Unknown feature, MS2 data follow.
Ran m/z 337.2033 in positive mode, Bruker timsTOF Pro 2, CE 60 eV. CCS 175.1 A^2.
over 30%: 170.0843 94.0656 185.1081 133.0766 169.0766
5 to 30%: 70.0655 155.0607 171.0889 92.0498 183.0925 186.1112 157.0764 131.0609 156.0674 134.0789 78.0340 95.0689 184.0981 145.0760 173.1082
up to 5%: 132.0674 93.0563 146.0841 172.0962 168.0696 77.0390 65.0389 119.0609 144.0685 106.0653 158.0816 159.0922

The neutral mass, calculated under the [M+H]+ assumption, is 337.2033 - 1.0073 = 336.1960 Da.
Considering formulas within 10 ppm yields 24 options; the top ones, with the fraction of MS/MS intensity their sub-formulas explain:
C17H25FN4O2 -0.4 ppm, 78%
C18H29N2O2P -1.9 ppm, 72%
C20H24N4O +3.0 ppm, 87%
C10H22F2N10O +4.2 ppm, 72%
C13H21FN10 +7.6 ppm, 89%
No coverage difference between C20H24N4O and C13H21FN10 was observed; formula = C20H24N4O (+3.0 ppm, RDBE 11).
Sub-formulas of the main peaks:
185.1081 C12H13N2+, loss of C8H12N2O
170.0843 C11H10N2+, loss of C9H15N2O
169.0766 C11H9N2+, loss of C9H16N2O
133.0766 C8H9N2+, loss of C12H16N2O
94.0656 C6H8N+, loss of C14H17N3O
Structural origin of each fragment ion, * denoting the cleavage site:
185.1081 *CCCC(*)c1nc2ccccc2n1C
170.0843 *CCC(*)c1nc2ccccc2n1C
169.0766 *CCC(*)c1nc2ccccc2n1C
133.0766 *c1nc2ccccc2n1C
Pretty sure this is CC(CC(=O)N1CCCC1c1nc2ccccc2n1C)n1cccc1 - formula checks out as C20H24N4O.
